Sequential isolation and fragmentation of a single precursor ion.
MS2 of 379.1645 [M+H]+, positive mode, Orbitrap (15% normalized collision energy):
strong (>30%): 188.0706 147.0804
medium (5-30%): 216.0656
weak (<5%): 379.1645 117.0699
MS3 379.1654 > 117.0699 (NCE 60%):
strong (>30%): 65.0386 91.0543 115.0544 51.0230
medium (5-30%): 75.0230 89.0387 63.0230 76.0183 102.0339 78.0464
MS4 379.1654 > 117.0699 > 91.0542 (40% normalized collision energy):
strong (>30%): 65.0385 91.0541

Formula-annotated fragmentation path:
C22H23N2O4+ -(C13H14N2O4)-> C9H9+ -(C2H2)-> C7H7+
1. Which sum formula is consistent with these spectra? C22H22N2O4
2. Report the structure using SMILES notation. CC(C)(C(=O)NCc1cccc2c1CCOC2)N1C(=O)c2ccccc2C1=O
